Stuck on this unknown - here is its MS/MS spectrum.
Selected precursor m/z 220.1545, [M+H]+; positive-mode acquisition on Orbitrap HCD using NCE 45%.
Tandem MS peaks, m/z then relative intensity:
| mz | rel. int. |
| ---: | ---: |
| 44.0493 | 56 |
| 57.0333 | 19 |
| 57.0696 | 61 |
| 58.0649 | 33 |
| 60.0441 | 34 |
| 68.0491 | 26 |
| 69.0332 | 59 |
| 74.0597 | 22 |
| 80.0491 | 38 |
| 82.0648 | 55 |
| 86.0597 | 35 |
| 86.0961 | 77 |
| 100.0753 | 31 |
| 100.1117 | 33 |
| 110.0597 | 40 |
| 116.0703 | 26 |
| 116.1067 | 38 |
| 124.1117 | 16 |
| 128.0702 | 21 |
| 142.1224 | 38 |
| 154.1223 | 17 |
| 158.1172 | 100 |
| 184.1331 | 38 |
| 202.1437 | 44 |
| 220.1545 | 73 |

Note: [M+H]+ assumed; M = 220.1545 - 1.0073 = 219.1472 Da.
At 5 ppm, C10H21NO4 stands as the lone formula (error +0.8 ppm, RDBE 1).
Main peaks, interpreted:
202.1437 C10H20NO3+, loss of water (H2O)
158.1172 C8H16NO2+, loss of C2H6O2
142.1224 C8H16NO+, loss of C2H6O3
110.0597 C6H8NO+, loss of C4H14O3
86.0961 C5H12N+, loss of C5H10O4
82.0648 C5H8N+, loss of C5H14O4
69.0332 C4H5O+, loss of C6H17NO3
57.0696 C4H9+, loss of C6H13NO4; butyl cation
44.0493 C2H6N+, loss of C8H16O4
Which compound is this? Miglustat, C10H21NO4, SMILES C1(CO)C(O)C(O)C(O)CN1CCCC.
